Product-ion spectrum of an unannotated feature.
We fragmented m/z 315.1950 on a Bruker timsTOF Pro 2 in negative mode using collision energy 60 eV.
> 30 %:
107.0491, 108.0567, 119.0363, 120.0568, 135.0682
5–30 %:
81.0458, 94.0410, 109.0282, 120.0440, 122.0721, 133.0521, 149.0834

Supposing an [M-H]- ion, M works out to 315.1950 + 1.0073 = 316.2023 Da.
Taking C16H24N6O from the 17 candidates at 10 ppm (+3.5 ppm error, RDBE 8).
Top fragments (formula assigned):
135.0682 C6H7N4-, loss of C10H16N2O
133.0521 C6H5N4-, loss of C10H18N2O
122.0721 C6H8N3-, loss of C10H15N3O
120.0568 C6H6N3-, loss of C10H17N3O
108.0567 C5H6N3-, loss of C11H17N3O
107.0491 C7H7O-, loss of C9H16N6
94.0410 C4H4N3-, loss of C12H19N3O
Fragment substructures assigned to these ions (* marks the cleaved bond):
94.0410 *CC(*)c1ncn[nH]1
With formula C16H24N6O, the structure that explains the spectrum is CN(Cc1ccnn1CC1CC1)CC1OCCC1c1ncn[nH]1.
